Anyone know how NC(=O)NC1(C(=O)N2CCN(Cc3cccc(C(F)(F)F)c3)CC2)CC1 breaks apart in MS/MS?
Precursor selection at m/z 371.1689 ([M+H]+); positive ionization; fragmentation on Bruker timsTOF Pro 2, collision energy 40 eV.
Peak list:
HIGH, 30-100%: 159.0419,245.1265 | MID, 5-30%: 85.0766,99.0558,127.0507,151.1109,202.0841,310.1529
Collision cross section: 177.7
